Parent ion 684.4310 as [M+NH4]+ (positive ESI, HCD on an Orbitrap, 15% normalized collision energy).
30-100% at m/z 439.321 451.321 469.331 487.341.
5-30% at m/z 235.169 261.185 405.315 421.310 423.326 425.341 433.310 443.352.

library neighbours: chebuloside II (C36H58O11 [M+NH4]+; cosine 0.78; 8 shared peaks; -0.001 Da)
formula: C36H58O11
fragments: 487.341 C30H47O5+, 469.331 C30H45O4+, 451.321 C30H43O3+
np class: Terpenoids; Triterpenoids; Oleanane triterpenoids
groups: carboxylic acid; alcohol; glycoside
smiles: CC1(C)CCC2(C(=O)O)CCC3(C)C(=CCC4C5(C)CC(O)C(OC6OC(CO)C(O)C(O)C6O)C(C)(CO)C5C(O)CC43C)C2C1
name: 3-(Hexopyranosyloxy)-2,6,23-trihydroxyolean-12-en-28-oic acid
reported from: Planchonella obovata, Madhuca longifolia
